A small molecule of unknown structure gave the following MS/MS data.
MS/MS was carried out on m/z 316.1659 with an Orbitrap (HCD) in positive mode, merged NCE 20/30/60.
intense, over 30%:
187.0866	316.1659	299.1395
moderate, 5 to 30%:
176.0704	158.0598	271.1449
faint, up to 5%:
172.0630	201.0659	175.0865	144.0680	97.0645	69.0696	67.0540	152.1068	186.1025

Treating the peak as [M+H]+ leaves a neutral of 316.1659 - 1.0073 = 315.1586 Da.
Q: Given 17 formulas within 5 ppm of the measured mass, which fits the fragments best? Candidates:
C9H23ClFN7O2 +0.1 ppm, 72%
C8H23FN7O3P +0.7 ppm, 97%
C17H21N3O3 +1.1 ppm, 100%
C10H21N9OS -1.1 ppm, 28%
Equal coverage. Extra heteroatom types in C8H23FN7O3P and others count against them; C17H21N3O3 stands (+1.1 ppm, RDBE 9).
Fragment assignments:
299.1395 C17H19N2O3+, loss of ammonia (H3N)
271.1449 C16H19N2O2+, loss of formamide (or NH3 + CO) (CH3NO)
187.0866 C11H11N2O+, loss of C6H11NO2
172.0630 C10H8N2O+, loss of C7H14NO2
158.0598 C10H8NO+, loss of C7H14N2O2
Fragments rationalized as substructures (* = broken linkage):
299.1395 *C(=O)C1(CNc2ccc3ccc(OC)cc3n2)CCOCC1
271.1449 *C1(CNc2ccc3ccc(OC)cc3n2)CCOCC1
187.0866 *CNc1ccc2ccc(OC)cc2n1
172.0630 *Nc1ccc2ccc(OC)cc2n1
Formula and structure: C17H21N3O3; c12ccc(OC)cc1nc(NCC1(C(N)=O)CCOCC1)cc2
